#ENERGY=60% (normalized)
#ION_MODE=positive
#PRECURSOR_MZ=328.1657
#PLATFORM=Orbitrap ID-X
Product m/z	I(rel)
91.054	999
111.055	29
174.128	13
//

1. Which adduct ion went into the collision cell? [M+H]+
2. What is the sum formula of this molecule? C18H21N3O3
3. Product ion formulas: 91.054 C7H7+
4. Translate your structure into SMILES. C1CCN(C(=O)OCc2ccccc2)CC1Oc1ccnc(C)n1
